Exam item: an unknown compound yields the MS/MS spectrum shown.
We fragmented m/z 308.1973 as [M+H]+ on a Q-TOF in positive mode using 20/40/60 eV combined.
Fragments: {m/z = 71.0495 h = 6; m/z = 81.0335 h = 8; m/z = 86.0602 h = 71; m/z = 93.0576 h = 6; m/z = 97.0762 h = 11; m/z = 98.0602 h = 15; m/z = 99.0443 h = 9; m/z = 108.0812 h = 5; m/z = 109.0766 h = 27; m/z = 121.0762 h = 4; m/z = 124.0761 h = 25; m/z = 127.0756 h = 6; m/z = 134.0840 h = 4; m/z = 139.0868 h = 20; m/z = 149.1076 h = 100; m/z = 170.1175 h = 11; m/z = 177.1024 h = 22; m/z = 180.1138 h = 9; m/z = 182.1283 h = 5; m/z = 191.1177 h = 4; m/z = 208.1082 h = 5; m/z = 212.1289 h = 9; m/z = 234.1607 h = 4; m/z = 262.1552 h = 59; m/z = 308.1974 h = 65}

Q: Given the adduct [M+H]+, what is the neutral mass? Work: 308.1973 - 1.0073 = 307.1900 Da.
There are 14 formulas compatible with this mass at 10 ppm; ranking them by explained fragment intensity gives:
C16H25N3O3 +1.4 ppm, 100%
C9H22FN9O2 +6.4 ppm, 75%
C10H26N7O2P +4.8 ppm, 69%
Given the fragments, C16H25N3O3 is the most plausible formula (+1.4 ppm; RDBE 6).
Explaining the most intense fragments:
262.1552 C14H20N3O2+, loss of ethanol (C2H6O)
177.1024 C10H13N2O+, loss of C6H13NO2
149.1076 C9H13N2+, loss of C7H13NO3
139.0868 C7H11N2O+, loss of C9H15NO2
124.0761 C7H10NO+, loss of C9H16N2O2
109.0766 C6H9N2+, loss of C10H17NO3
86.0602 C4H8NO+, loss of C12H18N2O2
Name: 3-(3,5-dimethyl-1H-pyrazol-4-yl)-4-(3-ethoxycyclobutanecarbonyl)morpholine; Formula: C16H25N3O3; SMILES: CCOC1CC(C(=O)N2CCOCC2c2c(C)n[nH]c2C)C1
